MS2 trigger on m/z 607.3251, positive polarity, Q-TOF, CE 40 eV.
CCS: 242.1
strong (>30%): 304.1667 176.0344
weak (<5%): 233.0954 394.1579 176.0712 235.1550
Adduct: [2M+H]+
Formula: C16H21N3O3
Smiles: CCC1CN(C)CCN1C(=O)c1cccc2c1OCC(=O)N2
Name: 8-(2-ethyl-4-methylpiperazine-1-carbonyl)-3,4-dihydro-2H-1,4-benzoxazin-3-one
